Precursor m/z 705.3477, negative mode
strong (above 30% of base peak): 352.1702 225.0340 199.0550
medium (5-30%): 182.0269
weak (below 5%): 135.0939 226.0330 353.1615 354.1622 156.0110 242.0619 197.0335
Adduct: [2M-H]-
Formula: C17H27N3O3S
Fragments: 352.1702 C17H26N3O3S-, 225.0340 C9H9N2O3S-, 199.0550 C8H11N2O2S-, 182.0269 C8H8NO2S-, 135.0939 C8H11N2-
Smiles: CC(NC(=O)NC1CCCCCCC1)c1cccc(S(N)(=O)=O)c1
Instrument: Bruker timsTOF Pro 2
Collision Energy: 60 eV
Ccs: 261.6
